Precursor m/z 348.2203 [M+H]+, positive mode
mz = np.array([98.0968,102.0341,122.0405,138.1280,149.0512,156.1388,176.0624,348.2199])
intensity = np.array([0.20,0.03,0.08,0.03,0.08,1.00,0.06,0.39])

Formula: C18H26FN5O
Fragments: 176.0624 C9H7FN3+; 156.1388 C9H18NO+; 122.0405 C7H5FN+; 98.0968 C6H12N+
Rdbe: 8
Smiles: CC(O)CN1CCC(CNCc2ccc(-n3cncn3)c(F)c2)CC1
Instrument: Bruker timsTOF Pro 2
Collision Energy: 20/40/60 eV combined
Ccs: 175.2
